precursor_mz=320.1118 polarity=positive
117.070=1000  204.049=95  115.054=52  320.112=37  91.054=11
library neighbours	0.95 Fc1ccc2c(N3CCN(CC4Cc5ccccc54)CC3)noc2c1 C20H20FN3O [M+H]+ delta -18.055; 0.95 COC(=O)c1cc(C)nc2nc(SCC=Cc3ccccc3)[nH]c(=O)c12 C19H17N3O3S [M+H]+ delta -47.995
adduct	[M+H]+
neutral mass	319.1045
candidate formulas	C15H12F3N5 (+0.1 ppm), C7H16F3N7O2S (+2.2 ppm), C14H19F2NO3S (-2.7 ppm), C14H16F3NO4 (+4.3 ppm); 25 CHNOPSFCl formulas within 5 ppm
formula	C15H12F3N5
precursor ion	C15H13F3N5+
fragments	204.049 C6H5F3N5+, 117.070 C9H9+, 115.054 C9H7+
smiles	FC(F)(F)c1cc(NCC2Cc3ccccc32)n2ncnc2n1
instrument	Orbitrap ID-X
collision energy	NCE 30%
